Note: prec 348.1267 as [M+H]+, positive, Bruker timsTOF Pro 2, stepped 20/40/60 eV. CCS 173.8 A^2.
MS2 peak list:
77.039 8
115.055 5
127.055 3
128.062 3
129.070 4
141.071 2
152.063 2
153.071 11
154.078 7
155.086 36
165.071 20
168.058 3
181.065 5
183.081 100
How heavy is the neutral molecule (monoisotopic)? 347.1191. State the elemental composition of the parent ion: C18H22NO4S+. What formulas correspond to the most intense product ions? 183.081 C13H11O+; 165.071 C13H9+; 155.086 C12H11+; 153.071 C12H9+; 77.039 C6H5+. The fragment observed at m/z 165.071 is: C13H9+. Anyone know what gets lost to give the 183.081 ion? C5H11NO3S. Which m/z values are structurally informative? 77.039 = phenyl. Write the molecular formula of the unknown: C18H21NO4S. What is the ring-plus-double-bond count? 9. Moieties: amide, benzene ring. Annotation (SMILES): CC(C(=O)N(C)C)S(=O)(=O)Cc1ccccc1Oc1ccccc1.
